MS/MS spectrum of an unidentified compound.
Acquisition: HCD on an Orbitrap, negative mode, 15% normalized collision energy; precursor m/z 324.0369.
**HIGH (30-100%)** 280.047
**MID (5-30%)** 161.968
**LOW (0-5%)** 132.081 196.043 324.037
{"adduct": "[M-H]-", "formula": "C14H15NO4S2", "smiles": "O=C(O)Cc1ccc(CCNS(=O)(=O)c2ccsc2)cc1"}
